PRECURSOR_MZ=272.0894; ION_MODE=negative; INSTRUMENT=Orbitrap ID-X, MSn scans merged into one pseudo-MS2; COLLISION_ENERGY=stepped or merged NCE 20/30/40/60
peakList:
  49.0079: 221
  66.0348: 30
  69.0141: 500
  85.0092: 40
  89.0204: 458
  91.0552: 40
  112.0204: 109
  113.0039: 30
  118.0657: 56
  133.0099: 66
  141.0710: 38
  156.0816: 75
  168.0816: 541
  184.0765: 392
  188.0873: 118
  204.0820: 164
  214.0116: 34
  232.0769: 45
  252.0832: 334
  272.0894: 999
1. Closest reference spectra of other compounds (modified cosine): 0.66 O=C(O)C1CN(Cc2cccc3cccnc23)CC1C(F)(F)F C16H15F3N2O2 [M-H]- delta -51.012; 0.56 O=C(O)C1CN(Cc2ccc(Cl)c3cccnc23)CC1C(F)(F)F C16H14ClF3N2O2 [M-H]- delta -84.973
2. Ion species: [M-H]-
3. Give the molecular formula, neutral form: C13H14F3NO2
4. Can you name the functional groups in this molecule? carboxylic acid, tertiary amine, benzene ring, pyrrolidine, trifluoromethyl
5. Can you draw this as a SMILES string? O=C(O)C1CN(Cc2ccccc2)CC1C(F)(F)F
